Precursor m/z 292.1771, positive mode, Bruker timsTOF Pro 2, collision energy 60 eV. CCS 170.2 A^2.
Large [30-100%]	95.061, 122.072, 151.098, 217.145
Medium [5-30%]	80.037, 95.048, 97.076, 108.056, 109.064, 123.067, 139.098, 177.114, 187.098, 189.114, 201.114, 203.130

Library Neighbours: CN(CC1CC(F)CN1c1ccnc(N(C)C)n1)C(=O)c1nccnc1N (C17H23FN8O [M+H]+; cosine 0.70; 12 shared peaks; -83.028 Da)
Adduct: [M+H]+
Candidate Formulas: C14H21N5O2 (+1.0 ppm), C13H26ClN3O2 (-5.3 ppm), C9H21F4N5O (+5.5 ppm); 9 CHNOPSFCl formulas within 10 ppm
Formula: C14H21N5O2
Precursor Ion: C14H22N5O2+
Fragments: 217.145 C12H17N4+, 189.114 C10H13N4+, 177.114 C9H13N4+, 151.098 C7H11N4+, 123.067 C5H7N4+, 122.072 C6H8N3+, 109.064 C7H9O+, 95.061 C5H7N2+
Smiles: CN(C)c1nccc(N2CC3COCCC3(C(N)=O)C2)n1
